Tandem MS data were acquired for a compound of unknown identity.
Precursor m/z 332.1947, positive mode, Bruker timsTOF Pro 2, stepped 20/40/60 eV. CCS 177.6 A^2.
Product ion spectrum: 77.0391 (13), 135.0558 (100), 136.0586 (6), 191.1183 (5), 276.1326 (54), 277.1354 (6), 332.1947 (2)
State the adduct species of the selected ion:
[M+H]+
From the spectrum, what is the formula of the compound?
C16H24F3N3O
Structure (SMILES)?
CCCN(CC(F)(F)F)C(=O)c1cc(C2CC2)n(C(C)(C)C)n1
Compound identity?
1-tert-butyl-5-cyclopropyl-N-propyl-N-(2,2,2-trifluoroethyl)-1H-pyrazole-3-carboxamide
